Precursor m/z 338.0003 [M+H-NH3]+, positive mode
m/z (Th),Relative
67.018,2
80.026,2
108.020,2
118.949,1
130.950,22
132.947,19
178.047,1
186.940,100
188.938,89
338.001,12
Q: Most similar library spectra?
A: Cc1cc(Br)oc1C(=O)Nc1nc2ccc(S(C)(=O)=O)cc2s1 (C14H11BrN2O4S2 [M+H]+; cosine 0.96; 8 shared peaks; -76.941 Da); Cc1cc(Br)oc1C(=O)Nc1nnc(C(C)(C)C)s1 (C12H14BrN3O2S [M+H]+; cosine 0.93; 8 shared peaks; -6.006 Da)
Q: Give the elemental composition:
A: C12H14BrF3N2O2
Q: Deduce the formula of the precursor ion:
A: C12H12BrF3NO2+
Q: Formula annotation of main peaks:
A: 186.940 C6H4BrO2+; 130.950 C4H4Br+
Q: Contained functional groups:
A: amide, primary amine, piperidine, furan, trifluoromethyl, aryl bromide
Q: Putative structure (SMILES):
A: Cc1cc(Br)oc1C(=O)N1CC(N)CCC1C(F)(F)F
Q: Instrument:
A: Bruker timsTOF Pro 2
Q: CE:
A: stepped 20/40/60 eV
Q: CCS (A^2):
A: 154.7
